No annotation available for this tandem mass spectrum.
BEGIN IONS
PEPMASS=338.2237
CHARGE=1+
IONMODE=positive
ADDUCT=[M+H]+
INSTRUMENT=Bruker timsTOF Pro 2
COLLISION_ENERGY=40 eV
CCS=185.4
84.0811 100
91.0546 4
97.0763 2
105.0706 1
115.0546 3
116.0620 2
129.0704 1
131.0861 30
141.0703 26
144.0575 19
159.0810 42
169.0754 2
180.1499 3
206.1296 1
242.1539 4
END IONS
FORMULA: C21H27N3O
SMILES: Cc1cccc(C2CC2C(=O)N2CCCC(n3nc(C)cc3C)C2)c1
NAME: 3-(3,5-dimethyl-1H-pyrazol-1-yl)-1-[2-(3-methylphenyl)cyclopropanecarbonyl]piperidine
